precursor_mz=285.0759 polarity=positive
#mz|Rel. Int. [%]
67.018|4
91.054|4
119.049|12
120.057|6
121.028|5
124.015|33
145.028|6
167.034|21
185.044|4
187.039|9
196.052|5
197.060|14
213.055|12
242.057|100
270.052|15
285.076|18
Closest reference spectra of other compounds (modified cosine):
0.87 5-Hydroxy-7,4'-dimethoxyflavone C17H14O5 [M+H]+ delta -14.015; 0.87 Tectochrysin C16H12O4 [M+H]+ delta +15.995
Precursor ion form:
[M+H]+
Empirical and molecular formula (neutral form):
C16H12O5
Give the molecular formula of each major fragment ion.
270.052 C15H10O5+, 242.057 C14H10O4+, 145.028 C9H5O2+, 119.049 C8H7O+
Compound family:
Flavonoids / O-methylated flavonoids
Natural-product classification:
Shikimates and Phenylpropanoids / Flavonoids / Flavones
Identify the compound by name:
Genkwanin
Report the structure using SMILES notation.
c1(=O)cc(-c2ccc(O)cc2)oc2cc(OC)cc(O)c12
Instrument:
Orbitrap ID-X
CE:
NCE 60%
